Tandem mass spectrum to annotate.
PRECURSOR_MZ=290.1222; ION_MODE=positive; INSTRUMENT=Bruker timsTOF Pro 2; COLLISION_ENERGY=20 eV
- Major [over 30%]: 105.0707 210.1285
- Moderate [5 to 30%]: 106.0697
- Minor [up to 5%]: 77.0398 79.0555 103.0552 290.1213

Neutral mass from [M+H]+: 290.1222 - 1.0073 = 289.1149 Da.
With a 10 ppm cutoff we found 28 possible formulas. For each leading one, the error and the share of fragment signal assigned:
C13H20FNO3S +0.5 ppm, 100%
C16H19NO2S +4.4 ppm, 100%
C11H17F2N5S -8.1 ppm, 100%
Same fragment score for C16H19NO2S and C11H17F2N5S; reported formula C16H19NO2S (error +4.4 ppm, RDBE 8).
Explaining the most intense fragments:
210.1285 C15H16N+, loss of CH4O2S
105.0707 C8H9+, loss of C8H11NO2S
Which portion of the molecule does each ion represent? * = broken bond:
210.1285 *Cc1ccccc1NCc1cccc(C)c1
105.0707 *Cc1cccc(C)c1
Verdict: Cc1cccc(CNc2ccccc2CS(C)(=O)=O)c1 (formula C16H19NO2S).
